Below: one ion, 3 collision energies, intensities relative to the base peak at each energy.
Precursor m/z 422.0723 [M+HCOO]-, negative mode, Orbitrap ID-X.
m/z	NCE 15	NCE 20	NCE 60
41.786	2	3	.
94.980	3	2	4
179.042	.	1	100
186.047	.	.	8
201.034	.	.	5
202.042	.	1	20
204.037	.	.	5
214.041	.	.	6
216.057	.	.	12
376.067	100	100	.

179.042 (C9H5F2N2-) becomes the base peak at high energy, while 376.067 (C18H13ClF2N3O2-) holds that role at low energy.
Question: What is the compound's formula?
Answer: C18H14ClF2N3O2
Question: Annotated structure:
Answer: c1ccc(Cl)cc1C(O)CNC(=O)c1cn[nH]c1-c1c(F)cccc1F
